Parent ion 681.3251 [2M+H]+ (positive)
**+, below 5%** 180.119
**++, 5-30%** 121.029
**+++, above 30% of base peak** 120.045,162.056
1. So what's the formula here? C20H21FN2O2
2. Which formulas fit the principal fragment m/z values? 120.045 C7H6NO+
3. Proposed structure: CC(=O)Nc1ccc(C(=O)N(CCc2cccc(F)c2)C2CC2)cc1
4. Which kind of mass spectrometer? Bruker timsTOF Pro 2
5. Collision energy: 60 eV
6. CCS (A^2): 249.9
